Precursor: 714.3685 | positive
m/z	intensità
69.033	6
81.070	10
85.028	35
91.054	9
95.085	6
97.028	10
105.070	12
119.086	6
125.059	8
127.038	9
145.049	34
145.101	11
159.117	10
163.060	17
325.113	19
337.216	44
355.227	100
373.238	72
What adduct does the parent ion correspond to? [M+NH4]+. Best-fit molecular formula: C35H52O14. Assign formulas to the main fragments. 373.238 C23H33O4+; 355.227 C23H31O3+; 337.216 C23H29O2+; 325.113 C12H21O10+; 163.060 C6H11O5+; 145.049 C6H9O4+; 105.070 C8H9+; 85.028 C4H5O2+. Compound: Xysmalorin. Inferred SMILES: CC12CCC(OC3OC(CO)C(O)C(O)C3OC3OC(CO)C(O)C(O)C3O)CC1=CCC1C2CCC2(C)C(C3=CC(=O)OC3)CCC12O. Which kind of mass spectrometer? Orbitrap ID-X. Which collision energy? merged NCE 15/20/60.
